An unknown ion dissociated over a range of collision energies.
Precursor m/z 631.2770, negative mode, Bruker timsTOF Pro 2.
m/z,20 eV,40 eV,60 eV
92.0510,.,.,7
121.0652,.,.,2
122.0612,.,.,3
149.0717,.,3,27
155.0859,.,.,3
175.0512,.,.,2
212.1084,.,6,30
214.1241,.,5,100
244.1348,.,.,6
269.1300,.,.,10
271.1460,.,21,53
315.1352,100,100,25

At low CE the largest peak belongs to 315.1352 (C17H19N2O4-); by high CE, 214.1241 (C14H16NO-) is largest.
{"adduct": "[2M-H]-", "fragments": "315.1352 C17H19N2O4-; 271.1460 C16H19N2O2-; 214.1241 C14H16NO-; 212.1084 C14H14NO-; 149.0717 C8H9N2O-", "formula": "C17H20N2O4", "name": "2-({4-[2-(cyclohex-1-en-1-yl)acetamido]phenyl}formamido)acetic acid", "smiles": "O=C(O)CNC(=O)c1ccc(NC(=O)CC2=CCCCC2)cc1"}
